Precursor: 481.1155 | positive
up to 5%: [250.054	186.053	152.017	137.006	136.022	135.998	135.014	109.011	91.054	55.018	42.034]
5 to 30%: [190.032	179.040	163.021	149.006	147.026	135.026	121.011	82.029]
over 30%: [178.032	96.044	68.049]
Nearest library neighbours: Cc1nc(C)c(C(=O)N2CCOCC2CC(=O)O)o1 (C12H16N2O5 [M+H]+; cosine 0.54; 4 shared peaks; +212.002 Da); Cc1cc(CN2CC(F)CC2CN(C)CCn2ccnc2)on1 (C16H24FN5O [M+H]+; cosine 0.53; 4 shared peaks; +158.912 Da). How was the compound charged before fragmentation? [M+H]+. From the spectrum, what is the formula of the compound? C21H19F3N4O4S. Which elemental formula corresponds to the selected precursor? C21H20F3N4O4S+. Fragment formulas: 137.006 C7H5OS+; 135.026 C8H7S+; 121.011 C7H5S+; 96.044 C5H6NO+; 82.029 C4H4NO+; 68.049 C4H6N+. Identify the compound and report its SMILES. Cc1cc(CSc2ccccc2C(=O)NCCNc2ccc(C(F)(F)F)cc2[N+](=O)[O-])on1. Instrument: Orbitrap ID-X. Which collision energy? NCE 60.
